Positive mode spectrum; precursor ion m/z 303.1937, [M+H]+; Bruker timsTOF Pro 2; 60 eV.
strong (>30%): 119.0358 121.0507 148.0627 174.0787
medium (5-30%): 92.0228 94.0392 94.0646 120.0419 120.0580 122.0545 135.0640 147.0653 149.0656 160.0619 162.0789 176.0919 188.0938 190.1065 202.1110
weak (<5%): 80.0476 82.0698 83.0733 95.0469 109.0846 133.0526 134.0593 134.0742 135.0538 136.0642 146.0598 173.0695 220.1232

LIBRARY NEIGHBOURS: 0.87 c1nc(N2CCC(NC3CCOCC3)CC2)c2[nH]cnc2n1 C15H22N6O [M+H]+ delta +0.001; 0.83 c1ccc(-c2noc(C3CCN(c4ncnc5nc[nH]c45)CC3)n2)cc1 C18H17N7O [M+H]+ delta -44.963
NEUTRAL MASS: 302.1855
FORMULA: C15H22N6O
RDBE: 8
SMILES: CCn1cnc2c(NCC3CN(C4CC4)CCO3)ncnc21
